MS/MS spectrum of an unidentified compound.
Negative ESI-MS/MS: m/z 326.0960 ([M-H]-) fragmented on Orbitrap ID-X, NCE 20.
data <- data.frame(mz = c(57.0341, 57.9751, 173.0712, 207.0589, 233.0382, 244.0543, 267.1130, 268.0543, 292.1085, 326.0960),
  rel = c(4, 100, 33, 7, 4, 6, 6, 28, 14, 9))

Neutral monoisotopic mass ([M-H]-): 326.0960 + 1.0073 = 327.1033 Da
33 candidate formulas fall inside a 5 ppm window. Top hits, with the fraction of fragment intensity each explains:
C9H21N5O4S2 -0.7 ppm, 89%
C10H14FN9OS +2.1 ppm, 88%
C17H17N3O2S -2.7 ppm, 100%
C8H19FN7O2PS -3.0 ppm, 100%
C9H19ClFN7OS -3.5 ppm, 100%
Parsimony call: C17H17N3O2S (-2.7 ppm, RDBE 11) beats C8H19FN7O2PS, which covers the fragments equally but needs more heteroatom kinds.
With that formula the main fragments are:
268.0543 C14H10N3OS-, loss of C3H6O
267.1130 C16H15N2O2-, loss of CHNS
244.0543 C12H10N3OS-, loss of C5H6O
233.0382 C11H9N2O2S-, loss of C6H7N
207.0589 C10H11N2OS-, loss of C7H5NO
173.0712 C10H9N2O-, loss of C7H7NOS
57.9751 CNS-, loss of C16H16N2O2
Compound: CC1=C(C(=O)Nc2ccccc2)C(c2ccc(C)o2)NC(=S)N1; Formula: C17H17N3O2S
